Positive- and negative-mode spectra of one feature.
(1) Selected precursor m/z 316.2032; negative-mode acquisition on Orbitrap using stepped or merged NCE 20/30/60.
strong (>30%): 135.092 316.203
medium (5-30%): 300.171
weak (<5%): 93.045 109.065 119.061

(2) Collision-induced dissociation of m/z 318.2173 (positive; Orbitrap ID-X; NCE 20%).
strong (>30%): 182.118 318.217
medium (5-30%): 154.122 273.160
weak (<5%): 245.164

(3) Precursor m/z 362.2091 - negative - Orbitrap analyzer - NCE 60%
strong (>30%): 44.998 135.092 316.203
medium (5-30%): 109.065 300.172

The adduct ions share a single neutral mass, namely 317.2105 from 316.2032 as [M-H]-; 317.2100 from 318.2173 as [M+H]+; 317.2109 from 362.2091 as [M+HCOO]-.
1. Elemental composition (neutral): C18H27N3O2
2. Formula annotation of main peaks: from the [M+HCOO]- precursor, 316.203 C18H26N3O2-, 300.172 C17H22N3O2-, 135.092 C8H11N2-, 109.065 C7H9O-
3. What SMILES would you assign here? CC(C)c1cncc(NC(=O)C2CCC(C(=O)N(C)C)CC2)c1
